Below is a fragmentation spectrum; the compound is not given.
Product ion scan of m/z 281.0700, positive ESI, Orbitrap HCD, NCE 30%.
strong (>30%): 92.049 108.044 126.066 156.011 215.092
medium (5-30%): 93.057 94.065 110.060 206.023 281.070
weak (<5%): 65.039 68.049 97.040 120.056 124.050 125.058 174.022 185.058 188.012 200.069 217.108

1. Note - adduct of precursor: [M+H]+
2. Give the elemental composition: C11H12N4O3S
3. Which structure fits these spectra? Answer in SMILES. COc1cnc(NS(=O)(=O)c2ccc(N)cc2)nc1
4. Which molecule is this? sulfameter
